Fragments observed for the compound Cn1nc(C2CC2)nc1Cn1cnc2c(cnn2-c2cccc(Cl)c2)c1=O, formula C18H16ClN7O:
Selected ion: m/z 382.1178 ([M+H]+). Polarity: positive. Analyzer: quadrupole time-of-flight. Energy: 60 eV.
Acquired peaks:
{68.0501, 119} {81.0452, 31} {83.0609, 22} {92.0499, 27} {93.0452, 22} {94.0658, 538} {95.0612, 999} {96.0686, 782} {108.0567, 22} {109.0764, 88} {110.0733, 25} {121.0641, 184} {134.0726, 45} {135.0800, 28} {136.0877, 662} {230.0118, 32}
CCS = 197.4
